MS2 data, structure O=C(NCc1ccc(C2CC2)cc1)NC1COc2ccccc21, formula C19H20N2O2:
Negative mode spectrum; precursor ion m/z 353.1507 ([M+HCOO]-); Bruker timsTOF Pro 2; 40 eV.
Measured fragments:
- ≤ 5 %: 265.1413
- 5–30 %: 107.0511 [C7H7O-]; 183.0123; 133.0544 [C8H7NO-]
- > 30 %: 134.0609 [C8H8NO-]; 171.0948 [C11H11N2-]; 93.0346 [C6H5O-]
Collision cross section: 194.1
